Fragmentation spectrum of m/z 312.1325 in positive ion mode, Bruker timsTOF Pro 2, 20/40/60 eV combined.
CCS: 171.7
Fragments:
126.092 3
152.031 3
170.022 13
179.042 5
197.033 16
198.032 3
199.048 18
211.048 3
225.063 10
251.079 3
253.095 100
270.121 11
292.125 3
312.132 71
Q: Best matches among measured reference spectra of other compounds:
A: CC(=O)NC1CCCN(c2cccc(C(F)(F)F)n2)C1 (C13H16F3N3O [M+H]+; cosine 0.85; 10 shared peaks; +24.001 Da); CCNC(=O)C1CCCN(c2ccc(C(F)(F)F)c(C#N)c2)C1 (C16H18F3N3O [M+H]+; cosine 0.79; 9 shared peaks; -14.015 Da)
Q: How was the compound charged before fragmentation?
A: [M+H]+
Q: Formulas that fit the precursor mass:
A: C15H16F3N3O (+2.2 ppm), C12H18ClN7O (-2.9 ppm), C9H18F5N3O3 (-5.2 ppm); 36 CHNOPSFCl formulas within 10 ppm
Q: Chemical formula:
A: C15H16F3N3O
Q: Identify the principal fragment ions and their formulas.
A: 253.095 C13H12F3N2+, 199.048 C9H6F3N2+, 197.033 C9H4F3N2+
Q: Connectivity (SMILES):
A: CC(=O)NC1CCN(c2ccc(C#N)c(C(F)(F)F)c2)CC1
